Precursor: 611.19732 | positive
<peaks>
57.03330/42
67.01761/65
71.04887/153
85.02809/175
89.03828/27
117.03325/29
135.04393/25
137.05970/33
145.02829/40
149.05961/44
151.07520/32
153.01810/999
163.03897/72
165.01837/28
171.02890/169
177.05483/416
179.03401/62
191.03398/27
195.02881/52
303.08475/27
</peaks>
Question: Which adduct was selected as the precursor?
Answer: [M+H]+
Question: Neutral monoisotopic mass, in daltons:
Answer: 610.1898
Question: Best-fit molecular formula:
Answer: C28H34O15
Question: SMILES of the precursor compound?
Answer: COc1ccc(C2CC(=O)c3c(O)cc(OC4OC(COC5OC(C)C(O)C(O)C5O)C(O)C(O)C4O)cc3O2)cc1O
Question: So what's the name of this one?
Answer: hesperidin
Question: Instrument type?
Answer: Orbitrap ID-X
Question: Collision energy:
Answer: NCE 60%
